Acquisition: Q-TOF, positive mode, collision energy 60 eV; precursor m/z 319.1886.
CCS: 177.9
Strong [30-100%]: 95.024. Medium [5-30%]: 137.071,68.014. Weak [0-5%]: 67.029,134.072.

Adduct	[M+H]+
Precursor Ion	C15H23N6O2+
Formula	C15H22N6O2
Name	5-[(2S,4R)-4-methoxy-1-[1-(propan-2-yl)-1H-imidazole-4-carbonyl]pyrrolidin-2-yl]-3-methyl-1H-1,2,4-triazole
Smiles	COC1CC(c2nc(C)n[nH]2)N(C(=O)c2cn(C(C)C)cn2)C1
